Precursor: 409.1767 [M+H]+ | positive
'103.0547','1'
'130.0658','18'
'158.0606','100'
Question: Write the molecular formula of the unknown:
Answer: C23H24N2O5
Question: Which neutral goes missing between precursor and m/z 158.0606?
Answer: C13H17NO4
Question: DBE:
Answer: 13
Question: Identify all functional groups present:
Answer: carboxylic acid; amide; methoxy; benzene ring; indole
Question: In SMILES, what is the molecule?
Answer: COc1cc2c(cc1OC)C(CC(=O)O)N(C(=O)c1cccc3c1ccn3C)CC2
Question: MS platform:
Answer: Bruker timsTOF Pro 2
Question: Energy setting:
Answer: 40 eV
Question: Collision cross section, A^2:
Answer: 201.4
